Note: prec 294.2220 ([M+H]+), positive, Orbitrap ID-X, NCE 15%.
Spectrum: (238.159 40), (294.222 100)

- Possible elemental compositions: C21H27N (+1.3 ppm), C11H25F2N7 (+2.6 ppm), C13H31N3O2S (+3.5 ppm); 4 CHNOPSFCl formulas within 5 ppm
- What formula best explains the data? C21H27N
- Formula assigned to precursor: C21H28N+
- What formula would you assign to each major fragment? 238.159 C17H20N+
- Compound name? Budipine
- Deduced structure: CC(C)(C)N1CCC(c2ccccc2)(c2ccccc2)CC1
